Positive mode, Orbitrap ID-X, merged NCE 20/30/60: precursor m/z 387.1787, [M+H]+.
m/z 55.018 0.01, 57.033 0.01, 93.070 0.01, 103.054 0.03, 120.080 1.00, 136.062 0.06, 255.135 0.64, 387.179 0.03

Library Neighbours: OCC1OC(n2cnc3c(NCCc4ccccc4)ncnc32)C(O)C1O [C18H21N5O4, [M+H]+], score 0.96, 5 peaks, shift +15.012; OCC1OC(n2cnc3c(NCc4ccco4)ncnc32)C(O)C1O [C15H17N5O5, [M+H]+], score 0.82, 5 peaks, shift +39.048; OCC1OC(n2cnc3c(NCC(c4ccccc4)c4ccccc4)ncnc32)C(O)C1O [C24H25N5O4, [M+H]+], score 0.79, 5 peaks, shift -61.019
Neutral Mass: 386.1703
Candidate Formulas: C13H25F3N6O2S (+0.6 ppm), C18H30F4S2 (-2.8 ppm), C18H22N6O4 (+3.0 ppm), C22H26O6 (-3.9 ppm); 44 CHNOPSFCl formulas within 5 ppm
Formula: C18H22N6O4
Fragments: 255.135 C13H15N6+, 136.062 C5H6N5+, 120.080 C8H10N+
Diagnostic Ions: 136.062 = protonated adenine
Smiles: Nc1ccc(CCNc2ncnc3c2ncn3C2OC(CO)C(O)C2O)cc1
Name: APNEA
